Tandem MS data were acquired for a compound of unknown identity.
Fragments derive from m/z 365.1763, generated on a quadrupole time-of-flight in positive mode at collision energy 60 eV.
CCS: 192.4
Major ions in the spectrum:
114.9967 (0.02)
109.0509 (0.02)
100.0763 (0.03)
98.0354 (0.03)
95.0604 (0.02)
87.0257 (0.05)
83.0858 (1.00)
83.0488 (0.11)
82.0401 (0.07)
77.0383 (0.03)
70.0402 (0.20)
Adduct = [M+H]+
Neutral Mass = 364.1681
Precursor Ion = C16H25N6O2S+
Formula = C16H24N6O2S
Groups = amide; thioether
Smiles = n1nc(SC(C(=O)NC2CCCCC2)C(C)C)oc1Cn1cncn1
